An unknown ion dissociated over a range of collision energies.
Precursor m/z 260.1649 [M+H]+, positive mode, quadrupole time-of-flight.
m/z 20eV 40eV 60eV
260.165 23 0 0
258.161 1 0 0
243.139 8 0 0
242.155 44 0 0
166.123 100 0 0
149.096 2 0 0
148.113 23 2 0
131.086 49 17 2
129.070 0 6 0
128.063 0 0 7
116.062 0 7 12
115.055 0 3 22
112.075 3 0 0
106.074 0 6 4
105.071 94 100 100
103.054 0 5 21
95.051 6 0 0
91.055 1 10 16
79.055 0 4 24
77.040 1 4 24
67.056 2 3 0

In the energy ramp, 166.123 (C10H16NO+) starts as the base peak and 105.071 (C8H9+) ends as it.
{"fragments": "242.155 C16H20NO+; 166.123 C10H16NO+; 148.113 C10H14N+; 131.086 C10H11+; 116.062 C9H8+; 115.055 C9H7+; 105.071 C8H9+; 103.054 C8H7+", "formula": "C16H21NO2", "smiles": "C1C=CCC1C(=O)NC(CO)Cc1ccc(C)cc1"}
